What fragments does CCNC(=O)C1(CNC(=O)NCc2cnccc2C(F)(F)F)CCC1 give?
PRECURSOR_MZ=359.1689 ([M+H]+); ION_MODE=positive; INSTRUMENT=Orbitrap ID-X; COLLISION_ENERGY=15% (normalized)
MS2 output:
Intense (>30%) | 157.134 177.064 183.113 314.111
Moderate (5-30%) | 359.169
